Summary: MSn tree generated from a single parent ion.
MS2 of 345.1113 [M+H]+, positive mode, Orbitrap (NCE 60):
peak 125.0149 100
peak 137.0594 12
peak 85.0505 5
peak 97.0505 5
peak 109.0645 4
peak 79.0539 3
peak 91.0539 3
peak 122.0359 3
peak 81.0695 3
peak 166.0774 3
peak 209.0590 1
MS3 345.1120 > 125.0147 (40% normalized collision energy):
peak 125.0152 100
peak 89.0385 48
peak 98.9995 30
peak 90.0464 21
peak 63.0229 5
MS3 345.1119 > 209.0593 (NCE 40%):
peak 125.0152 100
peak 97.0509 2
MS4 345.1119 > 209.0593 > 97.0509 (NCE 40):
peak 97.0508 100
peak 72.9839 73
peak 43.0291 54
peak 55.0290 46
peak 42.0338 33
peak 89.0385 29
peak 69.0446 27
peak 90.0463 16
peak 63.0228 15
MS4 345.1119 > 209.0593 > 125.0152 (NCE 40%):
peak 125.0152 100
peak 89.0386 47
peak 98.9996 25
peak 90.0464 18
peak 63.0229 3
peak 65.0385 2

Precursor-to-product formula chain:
C17H18ClN4O2+ -(C10H12N4O2)-> C7H6Cl+
C17H18ClN4O2+ -(C3H9ClN4)-> C14H9O2+
Formula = C17H17ClN4O2
Smiles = COc1cccc(CNc2ncn[nH]2)c1OCc1ccc(Cl)cc1
